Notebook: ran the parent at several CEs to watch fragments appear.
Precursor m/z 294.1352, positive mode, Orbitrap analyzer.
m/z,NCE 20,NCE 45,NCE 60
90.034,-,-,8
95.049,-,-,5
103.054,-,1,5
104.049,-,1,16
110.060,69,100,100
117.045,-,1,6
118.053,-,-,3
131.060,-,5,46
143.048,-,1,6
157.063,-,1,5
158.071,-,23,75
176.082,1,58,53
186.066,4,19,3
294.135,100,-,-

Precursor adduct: [M+H]+. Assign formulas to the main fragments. 186.066 C10H8N3O+; 158.071 C9H8N3+. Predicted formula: C16H15N5O. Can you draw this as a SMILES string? c1cc(NC(=O)c2cncc(-c3cnn(C)c3)c2)cc(C)n1.
